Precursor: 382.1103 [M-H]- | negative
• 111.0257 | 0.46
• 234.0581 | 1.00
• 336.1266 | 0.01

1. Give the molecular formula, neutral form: C21H18FNO5
2. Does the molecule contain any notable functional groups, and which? carboxylic acid, amide, benzene ring, furan, aryl fluoride
3. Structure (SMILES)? c1cc(COc2ccc(F)cc2)oc1C(=O)NCC(C(=O)O)c1ccccc1
4. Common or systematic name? 3-({5-[(4-fluorophenoxy)methyl]furan-2-yl}formamido)-2-phenylpropanoic acid
5. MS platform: Bruker timsTOF Pro 2
6. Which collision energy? stepped 20/40/60 eV
7. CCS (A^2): 189.8
